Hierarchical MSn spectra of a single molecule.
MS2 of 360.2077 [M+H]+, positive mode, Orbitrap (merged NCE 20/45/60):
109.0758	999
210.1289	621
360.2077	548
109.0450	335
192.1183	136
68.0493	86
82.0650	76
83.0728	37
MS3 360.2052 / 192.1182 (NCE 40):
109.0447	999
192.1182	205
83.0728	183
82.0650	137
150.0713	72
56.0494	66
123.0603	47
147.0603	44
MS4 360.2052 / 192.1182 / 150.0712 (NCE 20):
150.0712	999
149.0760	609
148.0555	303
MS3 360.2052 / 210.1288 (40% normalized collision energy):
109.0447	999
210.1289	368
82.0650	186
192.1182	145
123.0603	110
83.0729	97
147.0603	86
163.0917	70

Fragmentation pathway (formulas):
C20H27FN3O2+, minus C8H12N2O2 gives C12H15FN+, minus C3H6 gives C9H9FN+
C20H27FN3O2+, minus C8H10N2O gives C12H17FNO+
{"formula": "C20H26FN3O2", "smiles": "Cc1n[nH]c(C)c1CCC(=O)N1CCC(CO)(Cc2ccc(F)cc2)C1"}
